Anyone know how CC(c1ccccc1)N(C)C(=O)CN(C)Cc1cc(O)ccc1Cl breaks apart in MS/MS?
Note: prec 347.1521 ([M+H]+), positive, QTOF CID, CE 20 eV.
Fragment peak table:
#mass/charge	I(rel)
105.0702	9.4
141.0105	10.3
184.0526	100.0
243.0896	43.8
347.1524	28.8
Collision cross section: 181.1
